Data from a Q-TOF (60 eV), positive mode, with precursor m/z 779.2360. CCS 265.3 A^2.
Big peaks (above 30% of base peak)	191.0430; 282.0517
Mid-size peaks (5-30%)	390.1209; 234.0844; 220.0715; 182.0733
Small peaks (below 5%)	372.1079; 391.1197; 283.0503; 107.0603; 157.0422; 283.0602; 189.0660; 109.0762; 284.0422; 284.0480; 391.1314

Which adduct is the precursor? [2M+H]+. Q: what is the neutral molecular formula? C15H18F3N5O2S. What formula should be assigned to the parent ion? C30H37F6N10O4S2+. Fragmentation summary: 220.0715 C8H12F2N3S+. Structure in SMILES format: Cn1cc(C2CS(=O)CCN2C(=O)c2cnn(CCC(F)(F)F)c2)cn1.
